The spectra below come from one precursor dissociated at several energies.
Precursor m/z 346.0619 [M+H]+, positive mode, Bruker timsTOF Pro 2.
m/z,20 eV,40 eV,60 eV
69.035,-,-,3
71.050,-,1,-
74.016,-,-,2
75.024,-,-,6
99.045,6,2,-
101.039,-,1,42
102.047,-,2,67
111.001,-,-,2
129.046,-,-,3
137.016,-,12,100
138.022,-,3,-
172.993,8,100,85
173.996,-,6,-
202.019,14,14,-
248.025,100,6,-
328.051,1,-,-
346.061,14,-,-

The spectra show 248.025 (C10H12Cl2NO2+) as the strongest signal at low energy, with 137.016 (C8H6Cl+) taking its place at high energy.
Formula	C15H17Cl2NO4
Smiles	O=C(O)CN(CCc1ccc(Cl)cc1Cl)C(=O)C1CCOC1
Name	2-{N-[2-(2,4-dichlorophenyl)ethyl]-1-(oxolan-3-yl)formamido}acetic acid
